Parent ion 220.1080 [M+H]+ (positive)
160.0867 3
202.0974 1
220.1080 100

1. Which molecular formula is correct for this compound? C11H13N3O2
2. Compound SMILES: Cc1nc2ccnn2c(C)c1CCC(=O)O
3. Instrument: Orbitrap ID-X
4. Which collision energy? 20% (normalized)
